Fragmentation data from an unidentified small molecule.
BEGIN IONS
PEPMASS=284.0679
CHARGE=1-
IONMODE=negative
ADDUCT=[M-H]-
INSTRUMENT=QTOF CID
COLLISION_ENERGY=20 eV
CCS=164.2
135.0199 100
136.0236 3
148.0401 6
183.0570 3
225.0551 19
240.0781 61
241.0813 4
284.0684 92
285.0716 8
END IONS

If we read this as [M-H]-, the neutral should be 284.0679 + 1.0073 = 285.0752 Da.
33 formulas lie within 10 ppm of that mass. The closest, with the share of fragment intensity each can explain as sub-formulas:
C14H11N3O4 +0.8 ppm, 93%
C11H12FN3O5 -3.2 ppm, 91%
C9H12ClN7O2 +3.8 ppm, 93%
C8H12N7O3P +4.4 ppm, 93%
Result: C14H11N3O4 (+0.8 ppm, RDBE 11). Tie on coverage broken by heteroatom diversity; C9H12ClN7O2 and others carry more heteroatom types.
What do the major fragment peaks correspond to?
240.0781 C13H10N3O2-, loss of CO2
148.0401 C8H6NO2-, loss of C6H4N2O2
135.0199 C6H3N2O2-, loss of C8H7NO2
Which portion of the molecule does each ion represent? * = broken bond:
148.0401 *c1cccc2c1oc(=O)n2C
135.0199 *C(=O)Nc1ccncc1O
Verdict: Cn1c(=O)oc2c(C(=O)Nc3ccncc3O)cccc21 (formula C14H11N3O4).
